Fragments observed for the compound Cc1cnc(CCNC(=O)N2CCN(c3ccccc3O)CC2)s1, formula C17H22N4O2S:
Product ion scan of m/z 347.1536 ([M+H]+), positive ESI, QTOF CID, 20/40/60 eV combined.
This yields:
large: 126.038 [C6H8NS+] 169.044 [C7H9N2OS+] 179.119 [C10H15N2O+]. medium: 136.077 [C8H10NO+] 347.154 [C17H23N4O2S+]. small: 73.012 113.030 [C5H7NS+] 205.098 [C11H13N2O2+].
Collision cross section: 189.5
